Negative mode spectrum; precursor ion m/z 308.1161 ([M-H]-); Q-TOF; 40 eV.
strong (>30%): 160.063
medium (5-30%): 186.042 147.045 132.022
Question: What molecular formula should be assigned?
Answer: C16H15N5O2
Question: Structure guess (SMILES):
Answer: c1(-c2ccccn2)nnc(NC(=O)Cc2cccc(OC)c2)[nH]1
